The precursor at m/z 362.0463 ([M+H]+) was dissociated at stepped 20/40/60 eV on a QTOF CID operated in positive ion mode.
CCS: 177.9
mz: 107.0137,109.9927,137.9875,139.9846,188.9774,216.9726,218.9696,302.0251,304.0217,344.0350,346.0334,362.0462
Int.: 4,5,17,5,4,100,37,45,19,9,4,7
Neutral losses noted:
H2O (water) to 344.0350, C2H4O2 (acetic acid) to 302.0251
Molecular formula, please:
C14H16ClNO6S
Which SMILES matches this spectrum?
CS(=O)(=O)c1ccc(Cl)c(C(=O)N2CCOC(CC(=O)O)C2)c1
